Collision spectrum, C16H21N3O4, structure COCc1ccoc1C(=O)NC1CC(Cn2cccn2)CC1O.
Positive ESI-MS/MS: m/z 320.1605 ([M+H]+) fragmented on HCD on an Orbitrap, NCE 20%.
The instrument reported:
> 30 %	147.0917 [C9H11N2+], 288.1345 [C15H18N3O3+], 165.1023 [C9H13N2O+], 302.1502 [C16H20N3O3+], 114.0913 [C6H12NO+], 270.1239 [C15H16N3O2+], 69.0447 [C3H5N2+]
5–30 %	96.0808 [C6H10N+], 320.1607 [C16H22N3O4+], 192.0768 [C9H10N3O2+], 79.0542 [C6H7+], 175.0503 [C9H7N2O2+], 202.0864 [C12H12NO2+], 124.0394 [C6H6NO2+], 156.0654 [C7H10NO3+], 220.0972 [C12H14NO3+]
